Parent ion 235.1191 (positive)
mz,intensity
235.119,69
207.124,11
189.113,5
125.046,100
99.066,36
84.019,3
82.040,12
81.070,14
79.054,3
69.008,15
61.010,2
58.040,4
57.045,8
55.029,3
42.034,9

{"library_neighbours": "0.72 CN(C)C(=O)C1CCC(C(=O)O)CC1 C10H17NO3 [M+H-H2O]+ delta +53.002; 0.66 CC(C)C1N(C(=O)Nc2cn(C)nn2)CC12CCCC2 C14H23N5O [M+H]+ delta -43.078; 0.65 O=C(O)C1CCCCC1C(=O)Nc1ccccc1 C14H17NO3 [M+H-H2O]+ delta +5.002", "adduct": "[M+H-H2O]+", "neutral_mass": "252.1222", "formula": "C11H16N4O3", "fragments": "207.124 C10H15N4O+, 189.113 C10H13N4+, 125.046 C4H5N4O+, 99.066 C3H7N4+, 82.040 C3H4N3+, 81.070 C6H9+, 79.054 C6H7+, 42.034 C2H4N+", "rdbe": "6", "smiles": "Cc1nc(NC(=O)C2CCCC(C(=O)O)C2)n[nH]1", "instrument": "Orbitrap ID-X, MSn scans merged into one pseudo-MS2", "collision_energy": "merged NCE 20/40/45/60"}
